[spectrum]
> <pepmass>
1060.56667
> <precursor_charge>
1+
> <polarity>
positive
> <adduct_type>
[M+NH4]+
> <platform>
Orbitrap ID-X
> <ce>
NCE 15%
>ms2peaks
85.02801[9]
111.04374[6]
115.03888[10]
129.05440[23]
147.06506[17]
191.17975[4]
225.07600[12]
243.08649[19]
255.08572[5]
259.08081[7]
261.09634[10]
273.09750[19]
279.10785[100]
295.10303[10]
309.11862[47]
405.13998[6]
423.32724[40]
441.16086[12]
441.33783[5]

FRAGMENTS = 309.11862 C12H21O9+, 147.06506 C6H11O4+, 129.05440 C6H9O3+
FORMULA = C52H82O21
CLASS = Lipids and lipid-like molecules > Prenol lipids > Terpene glycosides
SMILES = C1(OC2OCC(O)C(O)C2O)C(O)C(OC2CCC3(C)C(CCC4(C)C3CC=C3C5CC(=C)CCC5(C(=O)OC5OC(CO)C(O)C(O)C5O)CCC34C)C2(C)C)OC(CO)C1OC1OC(C)C(O)C(O)C1O
REPORTED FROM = Euptelea polyandra
